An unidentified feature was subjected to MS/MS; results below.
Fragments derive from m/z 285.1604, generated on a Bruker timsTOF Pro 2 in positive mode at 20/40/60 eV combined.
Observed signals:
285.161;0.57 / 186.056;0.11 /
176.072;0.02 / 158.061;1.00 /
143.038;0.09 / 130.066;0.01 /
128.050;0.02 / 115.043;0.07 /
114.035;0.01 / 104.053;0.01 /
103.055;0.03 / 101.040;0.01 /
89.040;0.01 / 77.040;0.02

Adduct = [M+H]+
Formula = C17H20N2O2
Smiles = COc1ccc2nc(C(=O)N3CCCC(C)C3)ccc2c1
Name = 6-methoxy-2-(3-methylpiperidine-1-carbonyl)quinoline
